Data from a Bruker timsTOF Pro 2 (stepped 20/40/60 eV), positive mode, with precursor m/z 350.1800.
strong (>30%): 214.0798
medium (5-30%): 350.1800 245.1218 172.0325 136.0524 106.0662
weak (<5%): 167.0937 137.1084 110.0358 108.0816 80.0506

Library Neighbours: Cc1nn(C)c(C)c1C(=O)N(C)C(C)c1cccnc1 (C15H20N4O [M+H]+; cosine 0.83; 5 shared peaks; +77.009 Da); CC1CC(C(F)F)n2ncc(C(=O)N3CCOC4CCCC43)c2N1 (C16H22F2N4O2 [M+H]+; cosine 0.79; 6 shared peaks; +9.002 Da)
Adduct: [M+H]+
Formula: C17H21F2N5O
Precursor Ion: C17H22F2N5O+
Smiles: CC1CC(C(F)F)n2ncc(C(=O)N(C)C(C)c3cccnc3)c2N1
